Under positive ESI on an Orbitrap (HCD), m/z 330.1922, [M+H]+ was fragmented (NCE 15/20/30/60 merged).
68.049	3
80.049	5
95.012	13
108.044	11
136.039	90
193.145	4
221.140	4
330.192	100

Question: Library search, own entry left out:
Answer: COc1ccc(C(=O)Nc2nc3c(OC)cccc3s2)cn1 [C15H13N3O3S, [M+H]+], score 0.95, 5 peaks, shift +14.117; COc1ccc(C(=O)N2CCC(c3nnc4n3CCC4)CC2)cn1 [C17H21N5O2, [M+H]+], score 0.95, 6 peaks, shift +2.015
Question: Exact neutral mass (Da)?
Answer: 329.1852
Question: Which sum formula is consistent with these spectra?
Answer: C17H23N5O2
Question: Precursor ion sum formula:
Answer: C17H24N5O2+
Question: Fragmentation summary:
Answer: 136.039 C7H6NO2+; 108.044 C6H6NO+; 80.049 C5H6N+
Question: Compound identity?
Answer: 2-METHOXY-5-[4-(4-PROPYL-4H-1,2,4-TRIAZOL-3-YL)PIPERIDINE-1-CARBONYL]PYRIDINE
Question: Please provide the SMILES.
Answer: c1(C2CCN(C(=O)c3ccc(OC)nc3)CC2)nncn1CCC
